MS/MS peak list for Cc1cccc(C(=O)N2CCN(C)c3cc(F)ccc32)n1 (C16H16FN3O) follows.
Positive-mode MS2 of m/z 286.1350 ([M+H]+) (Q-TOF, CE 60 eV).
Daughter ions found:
dominant, over 30%: 92.0496 [C6H6N+] 151.0672 [C8H8FN2+] 165.0829 [C9H10FN2+]
intermediate, 5 to 30%: 83.0292 110.0407 [C6H5FN+] 124.0563 [C7H7FN+] 136.0509 137.0515 [C7H6FN2+] 145.0766 [C9H9N2+] 149.0520 [C8H6FN2+] 150.0602 [C8H7FN2+] 164.0751 [C9H9FN2+] 166.0899 [C9H11FN2+]
minor, up to 5%: 109.0448 [C7H6F+] 122.0401 [C7H5FN+] 138.0717 [C8H9FN+]
CCS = 165.3
